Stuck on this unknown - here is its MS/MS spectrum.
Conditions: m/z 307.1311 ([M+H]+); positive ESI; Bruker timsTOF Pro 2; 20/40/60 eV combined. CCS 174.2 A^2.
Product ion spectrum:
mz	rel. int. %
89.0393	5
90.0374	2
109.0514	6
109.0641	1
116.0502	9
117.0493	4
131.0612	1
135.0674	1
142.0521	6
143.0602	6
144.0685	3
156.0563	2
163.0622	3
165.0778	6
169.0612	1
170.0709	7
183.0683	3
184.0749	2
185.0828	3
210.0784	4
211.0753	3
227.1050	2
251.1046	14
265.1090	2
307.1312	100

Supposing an [M+H]+ ion, M works out to 307.1311 - 1.0073 = 306.1238 Da.
43 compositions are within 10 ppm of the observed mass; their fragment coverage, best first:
C14H19N4O2P -2.4 ppm, 92%
C16H14N6O +3.0 ppm, 92%
C15H19ClN4O -3.0 ppm, 90%
C15H18N2O5 +7.4 ppm, 90%
C13H18N6OS -8.0 ppm, 78%
No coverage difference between C16H14N6O and C14H19N4O2P was observed; formula = C16H14N6O (+3.0 ppm, RDBE 13).
Product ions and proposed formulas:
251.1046 C13H11N6+, loss of C3H4O
165.0778 C7H9N4O+, loss of C9H6N2
143.0602 C9H7N2+, loss of C7H8N4O
142.0521 C9H6N2+, loss of C7H9N4O
Annotated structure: 1-[4-({5,6-dimethyl-[1,2,4]triazolo[1,5-a]pyrimidin-7-yl}oxy)phenyl]-1H-pyrazole (C16H14N6O), c1cc(-n2cccn2)ccc1Oc1c(C)c(C)nc2ncnn12
